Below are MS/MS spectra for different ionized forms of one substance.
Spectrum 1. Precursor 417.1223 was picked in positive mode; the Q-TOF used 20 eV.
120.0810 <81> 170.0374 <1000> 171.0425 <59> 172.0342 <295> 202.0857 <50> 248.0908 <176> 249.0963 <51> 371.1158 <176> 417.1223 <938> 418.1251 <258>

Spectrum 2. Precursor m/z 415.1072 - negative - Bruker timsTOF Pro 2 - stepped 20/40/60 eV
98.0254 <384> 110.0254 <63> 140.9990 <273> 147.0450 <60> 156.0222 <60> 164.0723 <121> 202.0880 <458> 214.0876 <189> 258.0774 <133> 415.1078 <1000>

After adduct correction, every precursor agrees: 416.1150 from 417.1223 as [M+H]+, 416.1145 from 415.1072 as [M-H]-.
1. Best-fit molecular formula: C21H21ClN2O5
2. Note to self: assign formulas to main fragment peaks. from the [M+H]+ precursor, 371.1158 C20H20ClN2O3+; 248.0908 C13H14NO4+; 202.0857 C12H12NO2+; 170.0374 C8H9ClNO+; 120.0810 C8H10N+
3. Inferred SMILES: COc1ccc(Cl)cc1N1CC(C(=O)NC(Cc2ccccc2)C(=O)O)CC1=O
